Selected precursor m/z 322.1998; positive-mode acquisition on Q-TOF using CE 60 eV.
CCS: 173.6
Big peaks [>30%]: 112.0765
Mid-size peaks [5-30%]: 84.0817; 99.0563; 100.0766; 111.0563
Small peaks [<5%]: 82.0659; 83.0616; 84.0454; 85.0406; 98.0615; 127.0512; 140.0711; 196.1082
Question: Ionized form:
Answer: [M+H]+
Question: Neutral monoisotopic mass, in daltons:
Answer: 321.1913
Question: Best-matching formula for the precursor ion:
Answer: C14H24N7O2+
Question: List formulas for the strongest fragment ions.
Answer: 112.0765 C6H10NO+, 111.0563 C5H7N2O+, 100.0766 C5H10NO+, 99.0563 C4H7N2O+, 84.0817 C5H10N+
Question: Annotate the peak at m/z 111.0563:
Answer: C5H7N2O+
Question: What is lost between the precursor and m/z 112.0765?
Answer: C8H14N6O
Question: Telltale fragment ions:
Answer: 100.0766 = methylene-morpholinium
Question: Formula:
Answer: C14H23N7O2
Question: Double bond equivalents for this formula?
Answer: 7
Question: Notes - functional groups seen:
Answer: tertiary amine; morpholine
Question: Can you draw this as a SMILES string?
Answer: Cc1nnc(C2CN(Cc3nnnn3C(C)(C)C)CC(C)O2)o1
Question: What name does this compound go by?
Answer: (2R,6R)-4-[(1-tert-butyl-1H-1,2,3,4-tetrazol-5-yl)methyl]-2-methyl-6-(5-methyl-1,3,4-oxadiazol-2-yl)morpholine
